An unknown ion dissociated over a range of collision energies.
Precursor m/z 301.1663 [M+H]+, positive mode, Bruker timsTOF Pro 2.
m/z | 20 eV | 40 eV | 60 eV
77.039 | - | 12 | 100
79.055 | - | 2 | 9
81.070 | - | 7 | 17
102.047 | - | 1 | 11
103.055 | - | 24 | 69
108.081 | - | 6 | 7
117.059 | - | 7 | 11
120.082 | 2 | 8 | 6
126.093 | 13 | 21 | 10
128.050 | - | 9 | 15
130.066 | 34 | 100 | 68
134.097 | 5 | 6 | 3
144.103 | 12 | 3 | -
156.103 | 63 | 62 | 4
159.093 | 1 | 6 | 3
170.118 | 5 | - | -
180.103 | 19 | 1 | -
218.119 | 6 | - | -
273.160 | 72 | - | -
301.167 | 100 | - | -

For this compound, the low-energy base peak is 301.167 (C16H21N4O2+) and the high-energy base peak is 77.039 (C6H5+).
Formula: C16H20N4O2
Smiles: O=C(O)CCC1CCCN1Cc1cn(-c2ccccc2)nn1
